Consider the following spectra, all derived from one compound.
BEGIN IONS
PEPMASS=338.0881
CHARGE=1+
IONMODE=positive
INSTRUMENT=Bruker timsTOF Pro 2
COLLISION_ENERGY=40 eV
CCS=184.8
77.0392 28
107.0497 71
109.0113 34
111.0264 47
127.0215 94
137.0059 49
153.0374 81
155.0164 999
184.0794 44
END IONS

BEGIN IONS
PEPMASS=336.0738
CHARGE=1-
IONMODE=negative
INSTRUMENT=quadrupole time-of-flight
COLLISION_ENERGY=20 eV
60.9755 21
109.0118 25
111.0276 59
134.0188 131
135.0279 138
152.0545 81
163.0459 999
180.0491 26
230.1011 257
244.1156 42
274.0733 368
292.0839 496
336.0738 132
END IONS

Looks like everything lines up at 337.0808 from 338.0881 as [M+H]+, 337.0811 from 336.0738 as [M-H]- neutral.
Question: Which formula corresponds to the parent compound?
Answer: C16H19NO3S2
Question: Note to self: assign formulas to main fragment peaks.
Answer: from the [M-H]- precursor, 292.0839 C15H18NOS2-; 274.0733 C15H16NS2-; 230.1011 C14H16NS-; 163.0459 C9H9NS-; 135.0279 C8H7S-
Question: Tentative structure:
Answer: c1(CN(C)Cc2cc(C(=O)O)sc2C)ccc(S(C)=O)cc1
